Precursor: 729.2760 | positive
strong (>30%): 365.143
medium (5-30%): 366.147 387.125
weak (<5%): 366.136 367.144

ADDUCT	[2M+H]+
FORMULA	C17H18F2N4O3
INSTRUMENT	Bruker timsTOF Pro 2
COLLISION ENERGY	20 eV
CCS	244.1
